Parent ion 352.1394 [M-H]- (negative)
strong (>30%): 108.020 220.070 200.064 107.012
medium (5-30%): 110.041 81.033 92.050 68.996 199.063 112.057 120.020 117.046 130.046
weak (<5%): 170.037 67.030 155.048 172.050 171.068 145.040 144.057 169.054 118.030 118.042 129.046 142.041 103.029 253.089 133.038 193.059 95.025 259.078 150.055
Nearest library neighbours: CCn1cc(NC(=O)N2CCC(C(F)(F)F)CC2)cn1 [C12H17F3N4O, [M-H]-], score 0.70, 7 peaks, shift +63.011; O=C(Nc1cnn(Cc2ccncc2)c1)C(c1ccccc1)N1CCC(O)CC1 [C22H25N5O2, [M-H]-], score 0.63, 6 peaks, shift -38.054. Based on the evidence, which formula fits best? C16H18F3N5O. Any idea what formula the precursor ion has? C16H17F3N5O-. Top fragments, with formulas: 110.041 C6H5FN-, 108.020 C4H2N3O-, 107.012 C4H2F3-. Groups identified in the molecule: urea, pyridine, piperidine, pyrazole, trifluoromethyl. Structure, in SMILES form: O=C(Nc1ccnn1Cc1ccccn1)N1CCC(C(F)(F)F)CC1. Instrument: Bruker timsTOF Pro 2. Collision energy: 60 eV. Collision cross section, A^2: 178.9.
